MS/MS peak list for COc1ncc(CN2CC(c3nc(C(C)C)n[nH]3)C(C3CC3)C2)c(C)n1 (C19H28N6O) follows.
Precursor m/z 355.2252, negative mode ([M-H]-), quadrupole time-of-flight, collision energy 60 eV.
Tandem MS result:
77.041 = 22 (C6H5-), 108.056 = 26 (C5H6N3-), 123.078 = 20, 136.088 = 51 (C7H10N3-), 149.096 = 61, 160.089 = 145 (C9H10N3-), 161.099 = 39, 174.103 = 46 (C10H12N3-), 176.120 = 999 (C10H14N3-), 217.147 = 32 (C12H17N4-), 219.161 = 226 (C12H19N4-), 219.167 = 111
Ion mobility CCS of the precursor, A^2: 196.8
